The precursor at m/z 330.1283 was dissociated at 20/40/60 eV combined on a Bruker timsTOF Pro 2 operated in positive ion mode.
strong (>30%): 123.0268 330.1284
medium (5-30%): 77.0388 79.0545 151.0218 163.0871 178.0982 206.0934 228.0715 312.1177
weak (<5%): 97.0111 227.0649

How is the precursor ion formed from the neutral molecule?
[M+H]+
Neutral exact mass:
329.1198
Ion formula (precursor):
C17H20N3O2S+
Note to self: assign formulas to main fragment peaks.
312.1177 C17H18N3OS+, 206.0934 C10H12N3O2+, 163.0871 C9H11N2O+, 151.0218 C8H7OS+, 123.0268 C7H7S+
Formula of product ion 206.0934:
C10H12N3O2+
Which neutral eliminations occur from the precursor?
H2O (water) to 312.1177
What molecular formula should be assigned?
C17H19N3O2S
How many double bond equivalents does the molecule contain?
10
Anyone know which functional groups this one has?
amide, pyridine, morpholine, thiophene
Proposed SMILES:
O=C(Nc1ccc(N2CCOCC2)cn1)c1sccc1C1CC1
